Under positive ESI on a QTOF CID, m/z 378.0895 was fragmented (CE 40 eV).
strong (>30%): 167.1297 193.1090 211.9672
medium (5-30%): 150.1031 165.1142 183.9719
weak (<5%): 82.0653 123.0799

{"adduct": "[M+H]+", "formula": "C17H17Cl2N5O", "smiles": "Cn1cnnc1C1CCN(C(=O)c2cc3c(Cl)c(Cl)ccc3[nH]2)CC1"}
